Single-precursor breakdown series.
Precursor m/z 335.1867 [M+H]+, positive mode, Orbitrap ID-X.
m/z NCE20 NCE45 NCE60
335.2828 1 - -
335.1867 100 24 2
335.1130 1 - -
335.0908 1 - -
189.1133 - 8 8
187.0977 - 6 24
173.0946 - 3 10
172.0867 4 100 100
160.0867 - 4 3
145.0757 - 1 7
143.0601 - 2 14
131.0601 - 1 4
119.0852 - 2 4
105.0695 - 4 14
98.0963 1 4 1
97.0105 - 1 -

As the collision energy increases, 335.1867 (C20H23N4O+) gives way to 172.0867 (C10H10N3+) as the dominant ion.
- What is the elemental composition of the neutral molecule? C20H22N4O
- Can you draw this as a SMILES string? Cc1ccccc1CCC(=O)NCc1ccc(-c2cnn(C)c2)nc1
